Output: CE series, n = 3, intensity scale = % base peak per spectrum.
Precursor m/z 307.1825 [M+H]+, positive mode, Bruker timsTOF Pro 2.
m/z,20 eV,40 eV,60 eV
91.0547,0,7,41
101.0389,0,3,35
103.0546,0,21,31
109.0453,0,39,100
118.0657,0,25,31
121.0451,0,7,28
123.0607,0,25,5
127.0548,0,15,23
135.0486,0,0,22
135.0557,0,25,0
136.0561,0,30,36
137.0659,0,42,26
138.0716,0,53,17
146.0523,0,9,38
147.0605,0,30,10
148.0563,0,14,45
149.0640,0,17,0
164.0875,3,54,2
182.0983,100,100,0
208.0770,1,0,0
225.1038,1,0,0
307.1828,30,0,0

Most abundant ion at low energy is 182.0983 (C10H13FNO+); at high energy it is 109.0453 (C7H6F+).
Major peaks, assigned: 182.0983 C10H13FNO+, 164.0875 C10H11FN+, 149.0640 C9H8FN+, 148.0563 C9H7FN+, 147.0605 C10H8F+, 146.0523 C10H7F+, 138.0716 C8H9FN+, 136.0561 C8H7FN+
Composition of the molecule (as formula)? C17H23FN2O2
Proposed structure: O=C(NCCC1CCC1)N1CCOC(c2cccc(F)c2)C1
Known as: N-(2-cyclobutylethyl)-2-(3-fluorophenyl)morpholine-4-carboxamide
